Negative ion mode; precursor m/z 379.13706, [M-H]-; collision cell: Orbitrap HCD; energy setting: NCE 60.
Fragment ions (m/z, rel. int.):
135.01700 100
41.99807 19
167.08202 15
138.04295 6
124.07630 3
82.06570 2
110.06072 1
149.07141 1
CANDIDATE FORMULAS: C11H16F4N10O (-0.3 ppm), C16H21FN6O2S (+3.3 ppm), C18H19F3N4O2 (-4.4 ppm); 54 CHNOPSFCl formulas within 5 ppm
FORMULA: C18H19F3N4O2
FRAGMENTS: 167.08202 C8H11N2O2-; 138.04295 C6H6N2O2-; 135.01700 C4H2F3N2-; 124.07630 C7H10NO-; 41.99807 CNO-
DIAGNOSTIC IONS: 41.99807 = cyanate
RDBE: 10
SMILES: CNC(=O)C1(NC(=O)c2cccc(-n3nccc3C(F)(F)F)c2)CCCC1
